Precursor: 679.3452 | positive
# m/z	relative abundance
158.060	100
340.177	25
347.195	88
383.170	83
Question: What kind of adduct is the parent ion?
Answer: [2M+H]+
Question: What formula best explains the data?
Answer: C18H21N5O2
Question: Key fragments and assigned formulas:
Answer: 340.177 C18H22N5O2+; 158.060 C10H8NO+
Question: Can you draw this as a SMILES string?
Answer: C1C(OC)C(c2cn(C)nn2)CN1C(=O)c1cn(C)c2ccccc12
Question: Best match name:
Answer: 3-[(3S,4S)-3-methoxy-4-(1-methyl-1H-1,2,3-triazol-4-yl)pyrrolidine-1-carbonyl]-1-methyl-1H-indole
Question: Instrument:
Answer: Bruker timsTOF Pro 2
Question: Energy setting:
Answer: 40 eV
Question: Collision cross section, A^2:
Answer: 247.1
